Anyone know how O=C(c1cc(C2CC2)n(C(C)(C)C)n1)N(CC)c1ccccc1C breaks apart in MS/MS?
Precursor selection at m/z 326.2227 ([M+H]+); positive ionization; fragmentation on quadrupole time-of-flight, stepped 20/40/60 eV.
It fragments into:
| m/z | rel. int. | ion |
|---|---|---|
| 270.1612 | 100 | C16H20N3O+ |
| 135.0565 | 73 | C7H7N2O+ |
| 77.0400 | 9 | C6H5+ |
| 326.2243 | 8 | C20H28N3O+ |
| 134.0614 | 6 | C8H8NO+ |
| 136.1131 | 6 | C9H14N+ |
| 162.0925 | 3 | C10H12NO+ |
| 107.0737 | 2 | C7H9N+ |
Collision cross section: 179.7
